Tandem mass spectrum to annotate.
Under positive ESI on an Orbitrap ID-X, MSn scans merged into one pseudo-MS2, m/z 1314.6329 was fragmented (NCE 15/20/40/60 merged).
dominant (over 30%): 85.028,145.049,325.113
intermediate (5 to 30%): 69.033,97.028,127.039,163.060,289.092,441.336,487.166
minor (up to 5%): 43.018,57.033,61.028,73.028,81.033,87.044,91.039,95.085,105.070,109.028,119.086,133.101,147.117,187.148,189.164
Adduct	[M+NH4]+
Precursor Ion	C60H100NO30+
Fragments	325.113 C12H21O10+; 289.092 C12H17O8+; 163.060 C6H11O5+; 145.049 C6H9O4+; 127.039 C6H7O3+; 97.028 C5H5O2+; 85.028 C4H5O2+; 69.033 C4H5O+
Formula	C60H96O30
Rdbe	13
Smiles	CC1(C)CCC2(C(=O)OC3OC(COC4OC(CO)C(O)C(O)C4OC4OC(CO)C(O)C(O)C4O)C(O)C(OC4OC(CO)C(O)C(O)C4O)C3O)CCC3(C)C(=CCC4C5(C)CCC(O)C(C)(C(=O)OC6OC(CO)C(O)C(O)C6O)C5CCC43C)C2C1
Reported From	Gypsophila vaccaria, Gypsophila arabica
